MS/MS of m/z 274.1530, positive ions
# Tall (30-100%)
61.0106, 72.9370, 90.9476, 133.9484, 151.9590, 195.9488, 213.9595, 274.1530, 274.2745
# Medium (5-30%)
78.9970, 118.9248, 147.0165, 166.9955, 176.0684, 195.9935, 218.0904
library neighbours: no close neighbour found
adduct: [M+Na]+
neutral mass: 251.1634
formula: C13H21N3O2
fragments: 218.0904 C9H13N3NaO2+, 147.0165 C5H4N2NaO2+
smiles: O=C(CCc1nc(C(C)(C)C)no1)N1CCCC1
instrument: Orbitrap ID-X, MSn scans merged into one pseudo-MS2
collision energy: merged NCE 20/30/40/60
